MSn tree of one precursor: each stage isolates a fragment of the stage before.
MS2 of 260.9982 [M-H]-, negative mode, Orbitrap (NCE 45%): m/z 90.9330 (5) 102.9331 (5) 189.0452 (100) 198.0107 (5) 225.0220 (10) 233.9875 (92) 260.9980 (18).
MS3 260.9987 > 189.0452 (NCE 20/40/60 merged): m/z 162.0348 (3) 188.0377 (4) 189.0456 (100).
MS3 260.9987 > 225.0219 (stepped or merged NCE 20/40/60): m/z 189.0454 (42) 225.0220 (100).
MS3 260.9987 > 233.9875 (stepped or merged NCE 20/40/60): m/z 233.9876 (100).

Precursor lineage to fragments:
C13H7Cl2N2- -(Cl2H2)-> C13H5N2-
C13H7Cl2N2- -(ClH)-> C13H6ClN2-
C13H7Cl2N2- -(CHN)-> C12H6Cl2N-
FORMULA	C13H8Cl2N2
NAME	ANI-7
SMILES	N#CC(=Cc1ccc[nH]1)c1ccc(Cl)c(Cl)c1
